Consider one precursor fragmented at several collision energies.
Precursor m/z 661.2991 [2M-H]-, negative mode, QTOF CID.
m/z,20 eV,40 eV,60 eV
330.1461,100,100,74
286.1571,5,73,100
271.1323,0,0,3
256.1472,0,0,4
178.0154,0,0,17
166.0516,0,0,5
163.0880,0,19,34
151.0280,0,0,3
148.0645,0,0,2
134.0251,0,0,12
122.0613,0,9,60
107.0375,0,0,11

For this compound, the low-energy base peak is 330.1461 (C17H20N3O4-) and the high-energy base peak is 286.1571 (C16H20N3O2-).
{"fragments": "330.1461 C17H20N3O4-, 286.1571 C16H20N3O2-, 178.0154 C8H4NO4-, 163.0880 C9H11N2O-, 134.0251 C7H4NO2-, 122.0613 C7H8NO-", "formula": "C17H21N3O4", "smiles": "COc1cc(NC(=O)CCc2c(C)nn(C)c2C)ccc1C(=O)O"}
